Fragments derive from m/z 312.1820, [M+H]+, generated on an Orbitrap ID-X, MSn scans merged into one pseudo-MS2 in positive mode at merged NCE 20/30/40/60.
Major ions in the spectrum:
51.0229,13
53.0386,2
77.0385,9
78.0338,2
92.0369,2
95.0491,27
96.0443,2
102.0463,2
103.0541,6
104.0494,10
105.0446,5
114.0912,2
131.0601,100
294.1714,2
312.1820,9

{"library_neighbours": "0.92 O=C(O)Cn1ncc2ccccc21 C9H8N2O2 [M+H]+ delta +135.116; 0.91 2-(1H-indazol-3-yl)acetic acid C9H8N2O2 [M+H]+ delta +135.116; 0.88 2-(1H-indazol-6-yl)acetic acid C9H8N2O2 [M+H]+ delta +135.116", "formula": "C17H21N5O", "smiles": "OC1CC(Cn2cccn2)CC1NCc1cccc2cn[nH]c12", "name": "rac-(1R,2R)-2-{[(1H-indazol-7-yl)methyl]amino}-4-[(1H-pyrazol-1-yl)methyl]cyclopentan-1-ol"}
